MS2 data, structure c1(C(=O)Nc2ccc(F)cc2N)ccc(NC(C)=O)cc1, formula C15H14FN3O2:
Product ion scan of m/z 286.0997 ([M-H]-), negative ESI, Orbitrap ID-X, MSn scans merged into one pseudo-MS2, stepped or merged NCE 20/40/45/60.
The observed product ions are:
Mass      I(rel)
-------------------
41.998    52
76.019    31
92.050    116
131.025   114
134.061   135
151.031   999
198.059   113
224.062   22
225.070   310
226.078   133
268.088   333
286.099   595
